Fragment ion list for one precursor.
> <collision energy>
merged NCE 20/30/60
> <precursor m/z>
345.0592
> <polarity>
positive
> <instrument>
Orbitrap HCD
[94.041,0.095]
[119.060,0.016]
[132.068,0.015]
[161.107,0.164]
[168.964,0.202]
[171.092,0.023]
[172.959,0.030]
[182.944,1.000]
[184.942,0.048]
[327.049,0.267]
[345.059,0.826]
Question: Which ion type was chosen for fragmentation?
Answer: [M+H]+
Question: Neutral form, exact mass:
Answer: 344.0524
Question: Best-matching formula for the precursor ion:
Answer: C17H18BrN2O+
Question: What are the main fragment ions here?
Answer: 327.049 C17H16BrN2+; 182.944 C7H4BrO+; 161.107 C10H13N2+
Question: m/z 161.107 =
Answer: C10H13N2+
Question: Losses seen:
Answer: H2O (water) to 327.049
Question: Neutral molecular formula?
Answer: C17H17BrN2O
Question: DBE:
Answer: 10
Question: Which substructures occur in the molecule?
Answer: amide, aniline nitrogen, benzene ring, pyrrolidine, aryl bromide
Question: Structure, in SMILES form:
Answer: c1(NC(=O)c2ccccc2Br)ccccc1N1CCCC1
Question: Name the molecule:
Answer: 2-bromo-N-(2-pyrrolidin-1-ylphenyl)benzamide
